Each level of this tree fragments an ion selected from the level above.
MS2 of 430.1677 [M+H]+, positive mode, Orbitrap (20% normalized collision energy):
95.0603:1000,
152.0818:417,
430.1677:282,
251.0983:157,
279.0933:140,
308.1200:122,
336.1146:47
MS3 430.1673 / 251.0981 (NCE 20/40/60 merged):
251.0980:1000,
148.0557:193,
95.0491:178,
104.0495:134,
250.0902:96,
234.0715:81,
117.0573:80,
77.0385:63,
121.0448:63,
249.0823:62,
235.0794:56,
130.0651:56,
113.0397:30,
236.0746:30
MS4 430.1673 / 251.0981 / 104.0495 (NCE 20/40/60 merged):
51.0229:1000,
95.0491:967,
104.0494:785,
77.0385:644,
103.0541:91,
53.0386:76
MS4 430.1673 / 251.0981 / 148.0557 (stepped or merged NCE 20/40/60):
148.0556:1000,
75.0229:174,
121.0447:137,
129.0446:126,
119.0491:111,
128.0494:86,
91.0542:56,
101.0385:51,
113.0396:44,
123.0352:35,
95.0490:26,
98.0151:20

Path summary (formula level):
C24H21FN5O2+, minus C8H9N3O2 gives C16H12FN2+
Predicted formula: C24H20FN5O2
What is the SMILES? O=C(Cc1cn(-c2ccccc2)nc1-c1ccc(F)cc1)NCC(=O)Nc1cccnc1
